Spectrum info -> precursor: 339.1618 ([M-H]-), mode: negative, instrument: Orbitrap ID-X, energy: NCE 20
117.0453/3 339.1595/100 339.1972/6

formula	C22H20N4
smiles	c1ccc(CNc2nc(NCc3ccccc3)c3ccccc3n2)cc1
name	DBeQ
